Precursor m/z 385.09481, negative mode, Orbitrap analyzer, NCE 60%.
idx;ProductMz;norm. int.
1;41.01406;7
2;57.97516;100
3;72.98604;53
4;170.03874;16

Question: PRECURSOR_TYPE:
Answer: [M-H]-
Question: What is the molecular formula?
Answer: C16H17F3N4O2S
Question: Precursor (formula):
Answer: C16H16F3N4O2S-
Question: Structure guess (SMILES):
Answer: s1c(NC(=O)NC(C)c2cccc(C(F)(F)F)c2)nnc1C1CCCO1
Question: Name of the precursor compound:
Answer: 3-[5-(oxolan-2-yl)-1,3,4-thiadiazol-2-yl]-1-{1-[3-(trifluoromethyl)phenyl]ethyl}urea
